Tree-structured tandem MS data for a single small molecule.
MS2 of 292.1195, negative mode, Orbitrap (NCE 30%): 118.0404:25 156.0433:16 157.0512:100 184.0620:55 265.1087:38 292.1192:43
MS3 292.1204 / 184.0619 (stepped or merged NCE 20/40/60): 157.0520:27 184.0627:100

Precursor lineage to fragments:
C16H14N5O-, minus C7H8O gives C9H6N5-
{"adduct": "[M-H]-", "formula": "C16H15N5O", "smiles": "c1(-n2cc(NC(=O)C3=C(C)CCC3)cn2)ncccc1C#N"}
